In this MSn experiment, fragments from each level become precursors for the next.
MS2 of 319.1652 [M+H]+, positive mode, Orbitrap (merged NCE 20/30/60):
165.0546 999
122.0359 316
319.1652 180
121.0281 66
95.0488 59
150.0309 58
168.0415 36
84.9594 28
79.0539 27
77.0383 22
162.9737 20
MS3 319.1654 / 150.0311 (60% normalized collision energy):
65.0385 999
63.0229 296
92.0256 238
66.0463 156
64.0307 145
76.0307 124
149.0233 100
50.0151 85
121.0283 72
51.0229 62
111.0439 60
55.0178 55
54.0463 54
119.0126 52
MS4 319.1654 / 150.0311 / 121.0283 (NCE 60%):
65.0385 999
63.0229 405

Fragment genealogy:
C17H23N2O4+, minus C9H17N2O gives C8H6O3+, minus CHO gives C7H5O2+
FORMULA	C17H22N2O4
SMILES	COc1cccc(C(=O)N2CCC3(CC2)CNC(=O)C3)c1OC
NAME	8-(2,3-dimethoxybenzoyl)-2,8-diazaspiro[4.5]decan-3-one
